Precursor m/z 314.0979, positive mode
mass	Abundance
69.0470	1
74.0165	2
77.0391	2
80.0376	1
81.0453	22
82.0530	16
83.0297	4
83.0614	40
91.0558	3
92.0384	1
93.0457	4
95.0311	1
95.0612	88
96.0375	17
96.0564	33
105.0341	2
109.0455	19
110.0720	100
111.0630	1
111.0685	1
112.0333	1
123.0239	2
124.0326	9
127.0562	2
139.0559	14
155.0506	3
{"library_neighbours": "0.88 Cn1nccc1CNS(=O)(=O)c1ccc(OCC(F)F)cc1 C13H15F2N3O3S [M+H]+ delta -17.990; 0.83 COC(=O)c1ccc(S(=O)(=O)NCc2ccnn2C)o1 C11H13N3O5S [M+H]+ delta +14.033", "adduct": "[M+H]+", "formula": "C13H16FN3O3S", "name": "3-fluoro-4-methoxy-2-methyl-N-[(1-methyl-1H-pyrazol-5-yl)methyl]benzene-1-sulfonamide", "smiles": "COc1ccc(S(=O)(=O)NCc2ccnn2C)c(C)c1F", "instrument": "Bruker timsTOF Pro 2", "collision_energy": "60 eV", "ccs": "170.9"}
